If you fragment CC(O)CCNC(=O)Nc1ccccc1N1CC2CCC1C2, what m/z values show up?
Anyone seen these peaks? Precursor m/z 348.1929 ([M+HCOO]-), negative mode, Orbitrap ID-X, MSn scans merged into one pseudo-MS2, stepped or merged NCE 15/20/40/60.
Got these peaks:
44.9977 100
302.1872 11
114.0559 9
41.9983 8
187.1240 7
107.0614 5
44.0140 5
348.1931 3
